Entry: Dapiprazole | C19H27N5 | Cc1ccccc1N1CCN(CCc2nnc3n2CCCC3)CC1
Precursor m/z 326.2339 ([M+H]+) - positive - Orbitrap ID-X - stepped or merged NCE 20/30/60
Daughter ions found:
over 30%	70.065 / 146.096 / 189.139
5 to 30%	118.065 / 174.115 / 326.235
up to 5%	42.034 / 131.073 / 150.103
